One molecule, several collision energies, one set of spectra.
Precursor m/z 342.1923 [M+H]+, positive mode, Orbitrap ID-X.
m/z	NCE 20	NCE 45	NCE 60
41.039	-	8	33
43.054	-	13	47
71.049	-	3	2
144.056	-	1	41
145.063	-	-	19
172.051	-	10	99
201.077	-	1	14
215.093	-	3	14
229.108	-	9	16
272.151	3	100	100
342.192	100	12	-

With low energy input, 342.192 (C18H24N5O2+) is the prominent product ion; with high energy input, 272.151 (C14H18N5O+) is.
Candidate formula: C18H23N5O2. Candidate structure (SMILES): C1CCN(C(=O)c2ccnc(-n3ccnc3)c2)CCN1C(=O)C(C)C.
